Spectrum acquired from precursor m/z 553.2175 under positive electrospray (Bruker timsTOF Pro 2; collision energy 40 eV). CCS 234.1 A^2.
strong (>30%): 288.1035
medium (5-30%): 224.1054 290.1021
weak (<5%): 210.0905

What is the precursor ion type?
[2M+Na]+
Predicted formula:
C14H19NO2S
Fragment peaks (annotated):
288.1035 C14H19NNaO2S+, 224.1054 C13H15NNaO+
Structure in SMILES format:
CS(=O)CCNC(=O)C1(c2ccccc2)CCC1
